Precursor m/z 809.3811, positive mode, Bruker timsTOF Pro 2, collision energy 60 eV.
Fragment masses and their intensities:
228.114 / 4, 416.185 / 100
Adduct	[2M+Na]+
Formula	C22H24FN5O
Fragments	416.185 C22H24FN5NaO+
